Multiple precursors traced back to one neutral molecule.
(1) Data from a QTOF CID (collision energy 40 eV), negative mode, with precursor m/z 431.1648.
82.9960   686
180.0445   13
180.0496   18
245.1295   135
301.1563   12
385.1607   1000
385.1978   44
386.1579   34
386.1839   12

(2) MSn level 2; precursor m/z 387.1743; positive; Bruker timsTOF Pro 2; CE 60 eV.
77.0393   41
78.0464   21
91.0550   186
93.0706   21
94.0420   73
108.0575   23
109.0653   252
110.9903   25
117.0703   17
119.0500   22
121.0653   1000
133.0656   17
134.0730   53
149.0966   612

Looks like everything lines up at 386.1666 from 431.1648 as [M+HCOO]-, 386.1670 from 387.1743 as [M+H]+ neutral.
1. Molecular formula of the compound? C21H26N2O3S
2. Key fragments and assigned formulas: from the [M+HCOO]- precursor, 385.1607 C21H25N2O3S-; 245.1295 C14H17N2O2-; 82.9960 C4H3S-
3. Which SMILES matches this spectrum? COc1ccc(C(C)(C)C(=O)N2CCC(NC(=O)c3ccsc3)CC2)cc1
4. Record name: N-{1-[2-(4-methoxyphenyl)-2-methylpropanoyl]piperidin-4-yl}thiophene-3-carboxamide
